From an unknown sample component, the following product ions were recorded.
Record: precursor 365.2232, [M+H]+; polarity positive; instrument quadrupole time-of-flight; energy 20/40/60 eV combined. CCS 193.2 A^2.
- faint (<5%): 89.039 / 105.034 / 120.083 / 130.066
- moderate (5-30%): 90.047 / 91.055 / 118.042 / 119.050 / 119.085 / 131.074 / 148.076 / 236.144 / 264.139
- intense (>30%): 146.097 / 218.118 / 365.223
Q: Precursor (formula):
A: C23H29N2O2+
Q: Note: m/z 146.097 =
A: C10H12N+
Q: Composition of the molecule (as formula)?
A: C23H28N2O2
Q: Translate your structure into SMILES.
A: Cc1cc2c(cc1C)N(C(=O)c1ccc(CN(C)C(=O)C(C)C)cc1)CC2
